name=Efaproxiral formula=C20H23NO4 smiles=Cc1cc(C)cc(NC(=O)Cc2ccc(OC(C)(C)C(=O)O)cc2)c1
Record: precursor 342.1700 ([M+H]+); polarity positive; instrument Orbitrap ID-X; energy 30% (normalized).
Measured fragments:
BEGIN PEAKS
59.049 <0.03> "C3H7O+"
69.033 <0.04> "C4H5O+"
87.044 <0.05> "C4H7O2+"
107.049 <0.07> "C7H7O+"
122.096 <0.46> "C8H12N+"
147.080 <0.03> "C10H11O+"
256.133 <1.00> "C16H18NO2+"
296.165 <0.18> "C19H22NO2+"
342.170 <0.03> "C20H24NO4+"
END PEAKS
